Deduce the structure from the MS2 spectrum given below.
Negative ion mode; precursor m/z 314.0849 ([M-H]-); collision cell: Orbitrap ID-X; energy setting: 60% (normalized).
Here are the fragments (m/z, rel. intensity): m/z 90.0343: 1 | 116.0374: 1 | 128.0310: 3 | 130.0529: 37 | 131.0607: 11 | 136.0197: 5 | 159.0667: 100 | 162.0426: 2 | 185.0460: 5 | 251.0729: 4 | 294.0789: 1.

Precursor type [M-H]-; M(neutral) = 314.0849 + 1.0073 = 315.0922 Da.
5 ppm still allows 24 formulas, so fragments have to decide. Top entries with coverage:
C12H18ClN5OS +0.4 ppm, 92%
C11H18N5O2PS +0.9 ppm, 95%
C10H14FN7O2S +2.6 ppm, 99%
C15H11F2N5O -3.1 ppm, 99%
C7H13ClF3N9 -4.1 ppm, 94%
Equal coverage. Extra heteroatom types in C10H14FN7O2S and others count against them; C15H11F2N5O stands (-3.1 ppm, RDBE 12).
Subformula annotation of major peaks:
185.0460 C9H5N4O-, loss of C6H5F2N
159.0667 C8H7N4-, loss of C7H3F2NO
The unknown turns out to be N-(2,5-DIFLUOROPHENYL)-2-[3-(PYRIDIN-2-YL)-1H-1,2,4-TRIAZOL-5-YL]ACETAMIDE; its formula is C15H11F2N5O and its SMILES is O=C(Cc1nc(-c2ccccn2)n[nH]1)Nc1cc(F)ccc1F.
